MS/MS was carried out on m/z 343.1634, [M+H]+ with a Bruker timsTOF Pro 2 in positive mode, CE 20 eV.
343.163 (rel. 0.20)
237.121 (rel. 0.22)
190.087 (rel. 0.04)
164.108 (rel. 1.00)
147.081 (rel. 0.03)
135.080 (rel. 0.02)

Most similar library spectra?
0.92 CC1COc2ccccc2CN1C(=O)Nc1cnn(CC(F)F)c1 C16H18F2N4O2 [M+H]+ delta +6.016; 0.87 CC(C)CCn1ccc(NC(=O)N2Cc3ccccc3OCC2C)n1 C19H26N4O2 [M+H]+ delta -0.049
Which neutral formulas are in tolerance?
C17H21F3N2O2 (+1.8 ppm), C15H26N4OS2 (+3.9 ppm), C11H24ClFN6O3 (-6.2 ppm), C13H28Cl2N4O2 (-8.2 ppm), C22H21F3 (-10.0 ppm); 55 CHNOPSFCl formulas within 10 ppm
Proposed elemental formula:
C17H21F3N2O2
Write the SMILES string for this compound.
CC1COc2ccccc2CN1C(=O)NCC1(C(F)(F)F)CCC1
Name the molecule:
3-methyl-N-{[1-(trifluoromethyl)cyclobutyl]methyl}-2,3,4,5-tetrahydro-1,4-benzoxazepine-4-carboxamide
